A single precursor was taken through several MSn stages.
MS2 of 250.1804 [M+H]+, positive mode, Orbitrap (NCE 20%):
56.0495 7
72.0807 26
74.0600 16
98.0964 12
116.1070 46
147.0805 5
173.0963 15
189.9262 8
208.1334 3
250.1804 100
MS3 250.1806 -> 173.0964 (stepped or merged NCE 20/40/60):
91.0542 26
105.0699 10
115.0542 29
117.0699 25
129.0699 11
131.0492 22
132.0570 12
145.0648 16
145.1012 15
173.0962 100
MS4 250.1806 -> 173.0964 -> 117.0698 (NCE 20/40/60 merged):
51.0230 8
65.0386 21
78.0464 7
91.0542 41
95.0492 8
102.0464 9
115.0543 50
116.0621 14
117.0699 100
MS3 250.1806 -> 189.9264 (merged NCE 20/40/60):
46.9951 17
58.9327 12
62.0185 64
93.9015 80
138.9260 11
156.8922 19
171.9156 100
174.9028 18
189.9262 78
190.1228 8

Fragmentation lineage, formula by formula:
C15H24NO2+ -(C3H11NO)-> C12H13O+ -(C3H4O)-> C9H9+
1. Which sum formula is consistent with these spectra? C15H23NO2
2. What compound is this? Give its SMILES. C=CCc1ccccc1OCC(O)CNC(C)C
3. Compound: Alprenolol
